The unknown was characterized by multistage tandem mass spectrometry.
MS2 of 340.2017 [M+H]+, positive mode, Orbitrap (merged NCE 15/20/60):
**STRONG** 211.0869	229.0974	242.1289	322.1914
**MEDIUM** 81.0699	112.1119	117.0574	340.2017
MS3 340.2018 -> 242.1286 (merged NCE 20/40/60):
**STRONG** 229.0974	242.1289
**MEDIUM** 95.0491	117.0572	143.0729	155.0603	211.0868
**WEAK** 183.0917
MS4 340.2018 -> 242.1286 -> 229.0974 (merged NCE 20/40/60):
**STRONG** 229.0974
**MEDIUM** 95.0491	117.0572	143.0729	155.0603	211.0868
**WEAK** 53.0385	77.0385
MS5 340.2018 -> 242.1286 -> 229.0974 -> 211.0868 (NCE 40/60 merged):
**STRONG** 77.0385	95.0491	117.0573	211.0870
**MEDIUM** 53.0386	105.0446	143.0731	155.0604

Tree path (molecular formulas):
C20H26N3O2+ -(C6H10O)-> C14H16N3O+
1. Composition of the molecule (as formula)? C20H25N3O2
2. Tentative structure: CN(CC1(O)CCCC1)C(=O)c1nn(-c2ccccc2)c2c1CCC2
